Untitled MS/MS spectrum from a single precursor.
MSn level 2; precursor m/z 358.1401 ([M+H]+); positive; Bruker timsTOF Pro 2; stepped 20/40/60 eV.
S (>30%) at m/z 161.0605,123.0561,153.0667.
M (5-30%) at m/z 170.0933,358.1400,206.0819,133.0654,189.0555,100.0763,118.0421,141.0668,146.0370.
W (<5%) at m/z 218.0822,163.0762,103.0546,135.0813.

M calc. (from [M+H]+): 358.1401 - 1.0073 = 357.1328 Da
Exam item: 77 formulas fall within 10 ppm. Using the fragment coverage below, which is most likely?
C18H19N3O5 +1.0 ppm, 100%
C15H20FN3O6 -2.2 ppm, 100%
C13H20ClN7O3 +3.4 ppm, 100%
C12H20N7O4P +3.9 ppm, 100%
Candidate C18H19N3O5 preferred (+1.0 ppm, RDBE 11); candidates such as C15H20FN3O6 achieve the same coverage only with more heteroatom kinds.
Reading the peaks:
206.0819 C11H12NO3+, loss of C7H8N2O2
189.0555 C11H9O3+, loss of C7H11N3O2
170.0933 C7H12N3O2+, loss of C11H8O3
161.0605 C10H9O2+, loss of C8H11N3O3
153.0667 C7H9N2O2+, loss of C11H11NO3
133.0654 C9H9O+, loss of C9H11N3O4
123.0561 C6H7N2O+, loss of C12H13NO4
118.0421 C6H4N3+, loss of C12H16O5
100.0763 C5H10NO+, loss of C13H10N2O4
These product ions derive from COc1ccc2c(CC(=O)NC3(c4ncon4)CCOCC3)coc2c1, molecular formula C18H19N3O5.
